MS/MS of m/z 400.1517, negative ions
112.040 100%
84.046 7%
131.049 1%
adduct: [M+HCOO]-
formula: C19H21N3O4
fragments: 112.040 C5H6NO2-, 84.046 C4H6NO-
smiles: N(C)C(=O)C1CC(=O)N(C2CN(C(=O)c3cc4cccc(C)c4o3)C2)C1
instrument: Bruker timsTOF Pro 2
collision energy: 40 eV
ccs: 199.3
